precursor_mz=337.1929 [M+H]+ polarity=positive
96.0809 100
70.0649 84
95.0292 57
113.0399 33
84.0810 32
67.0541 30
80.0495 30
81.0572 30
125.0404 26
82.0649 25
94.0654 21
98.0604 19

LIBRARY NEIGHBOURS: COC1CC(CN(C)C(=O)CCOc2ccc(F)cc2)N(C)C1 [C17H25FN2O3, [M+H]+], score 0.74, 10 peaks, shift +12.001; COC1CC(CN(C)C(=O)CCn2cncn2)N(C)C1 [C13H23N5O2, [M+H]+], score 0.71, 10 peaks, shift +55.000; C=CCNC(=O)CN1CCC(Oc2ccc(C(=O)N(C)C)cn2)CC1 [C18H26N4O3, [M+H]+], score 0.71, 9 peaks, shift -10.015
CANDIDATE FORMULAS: C13H29ClN6S (-2.0 ppm), C18H25FN2O3 (+2.1 ppm), C16H30FO4P (-2.8 ppm), C8H23F3N8O3 (+3.3 ppm), C16H24F4N2O (+9.4 ppm); 33 CHNOPSFCl formulas within 10 ppm
FORMULA: C18H25FN2O3
FRAGMENTS: 96.0809 C6H10N+, 95.0292 C6H4F+, 70.0649 C4H8N+
SMILES: CC(C)(Oc1ccc(F)cc1)C(=O)N1CC(NC2CCOCC2)C1
NAME: 2-(4-fluorophenoxy)-2-methyl-1-{3-[(oxan-4-yl)amino]azetidin-1-yl}propan-1-one
INSTRUMENT: Bruker timsTOF Pro 2
COLLISION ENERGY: 60 eV
CCS: 175.4
